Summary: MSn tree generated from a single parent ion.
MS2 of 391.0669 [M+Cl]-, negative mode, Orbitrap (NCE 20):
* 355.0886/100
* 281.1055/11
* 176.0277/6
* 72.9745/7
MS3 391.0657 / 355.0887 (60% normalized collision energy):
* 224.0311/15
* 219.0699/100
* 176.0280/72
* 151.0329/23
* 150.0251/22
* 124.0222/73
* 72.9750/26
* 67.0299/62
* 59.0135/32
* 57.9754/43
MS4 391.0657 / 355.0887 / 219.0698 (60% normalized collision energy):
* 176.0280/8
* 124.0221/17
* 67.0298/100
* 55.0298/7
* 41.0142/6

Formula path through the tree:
C14H20ClN4O3S2-, minus ClH gives C14H19N4O3S2-
1. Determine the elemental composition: C14H20N4O3S2
2. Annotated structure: Cc1sc2nc(SCC(=O)NCCOCCO)nc(N)c2c1C
